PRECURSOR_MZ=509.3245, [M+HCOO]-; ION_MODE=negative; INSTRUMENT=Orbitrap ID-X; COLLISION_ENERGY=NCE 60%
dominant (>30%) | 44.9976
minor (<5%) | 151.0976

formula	C27H40N6O
name	N-(1-benzylpiperidin-4-yl)-3-{1-[6-(propylamino)pyrimidin-4-yl]piperidin-4-yl}propanamide
smiles	CCCNc1cc(N2CCC(CCC(=O)NC3CCN(Cc4ccccc4)CC3)CC2)ncn1
